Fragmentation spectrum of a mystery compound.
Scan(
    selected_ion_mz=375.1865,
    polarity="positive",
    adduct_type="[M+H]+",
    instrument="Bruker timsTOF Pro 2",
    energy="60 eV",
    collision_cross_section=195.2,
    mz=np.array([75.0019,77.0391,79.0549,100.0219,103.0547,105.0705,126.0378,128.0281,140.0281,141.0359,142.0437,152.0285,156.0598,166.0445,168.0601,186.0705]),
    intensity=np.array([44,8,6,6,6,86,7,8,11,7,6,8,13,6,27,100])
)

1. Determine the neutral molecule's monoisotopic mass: 374.1776
2. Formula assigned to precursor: C19H27N4O2S+
3. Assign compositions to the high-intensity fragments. 186.0705 C7H12N3OS+, 168.0601 C7H10N3S+, 156.0598 C6H10N3S+, 140.0281 C5H6N3S+, 105.0705 C8H9+
4. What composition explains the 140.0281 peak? C5H6N3S+
5. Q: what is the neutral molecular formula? C19H26N4O2S
6. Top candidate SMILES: CC(C)Cc1ccccc1CNC(=O)Nc1nnc(C2CCOCC2)s1
